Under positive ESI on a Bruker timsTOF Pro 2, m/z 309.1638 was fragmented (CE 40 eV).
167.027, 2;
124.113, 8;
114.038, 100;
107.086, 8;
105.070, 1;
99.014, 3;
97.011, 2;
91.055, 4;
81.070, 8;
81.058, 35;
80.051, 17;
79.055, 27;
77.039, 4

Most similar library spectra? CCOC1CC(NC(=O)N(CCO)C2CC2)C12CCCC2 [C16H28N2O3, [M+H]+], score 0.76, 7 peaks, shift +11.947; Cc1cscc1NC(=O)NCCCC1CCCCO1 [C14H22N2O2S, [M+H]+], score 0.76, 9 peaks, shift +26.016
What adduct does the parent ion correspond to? [M+H]+
Q: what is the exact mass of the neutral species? 308.1558
Formula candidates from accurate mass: C16H21F5 (+0.6 ppm), C16H24N2O2S (+2.2 ppm), C13H22F2N2O4 (+5.7 ppm); 27 CHNOPSFCl formulas within 10 ppm
What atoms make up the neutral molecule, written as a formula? C16H24N2O2S
Elemental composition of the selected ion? C16H25N2O2S+
Double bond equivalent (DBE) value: 6
Output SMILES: C(C)OC1CC(NC(=O)Nc2cscc2C)C12CCCC2
